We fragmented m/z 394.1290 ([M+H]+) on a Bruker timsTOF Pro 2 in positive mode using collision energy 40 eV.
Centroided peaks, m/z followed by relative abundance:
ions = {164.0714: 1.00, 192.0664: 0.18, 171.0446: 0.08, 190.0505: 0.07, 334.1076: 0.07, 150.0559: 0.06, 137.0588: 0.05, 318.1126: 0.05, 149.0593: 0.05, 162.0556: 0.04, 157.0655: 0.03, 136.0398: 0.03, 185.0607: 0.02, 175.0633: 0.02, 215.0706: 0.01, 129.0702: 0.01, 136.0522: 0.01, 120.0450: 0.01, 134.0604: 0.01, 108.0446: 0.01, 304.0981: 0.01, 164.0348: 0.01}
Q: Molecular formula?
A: C22H19NO6
Q: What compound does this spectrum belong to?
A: methyl 1-{[(2,3-dihydro-1,4-benzodioxin-6-yl)carbamoyl]methoxy}naphthalene-2-carboxylate
Q: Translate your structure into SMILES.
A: COC(=O)c1ccc2ccccc2c1OCC(=O)Nc1ccc2c(c1)OCCO2
